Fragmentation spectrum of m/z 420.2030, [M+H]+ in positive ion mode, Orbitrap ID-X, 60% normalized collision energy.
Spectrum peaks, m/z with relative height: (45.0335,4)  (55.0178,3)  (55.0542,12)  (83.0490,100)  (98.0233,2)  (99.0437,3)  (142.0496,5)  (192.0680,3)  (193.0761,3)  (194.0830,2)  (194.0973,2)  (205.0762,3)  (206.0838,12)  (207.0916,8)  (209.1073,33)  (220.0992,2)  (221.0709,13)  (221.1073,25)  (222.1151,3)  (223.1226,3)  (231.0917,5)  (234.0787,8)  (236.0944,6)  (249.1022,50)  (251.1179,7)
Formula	C23H25N5O3
Smiles	CCc1ccc(-n2nnc(C(=O)N3CCC4(CC3)OCCO4)c2-c2cccnc2)cc1
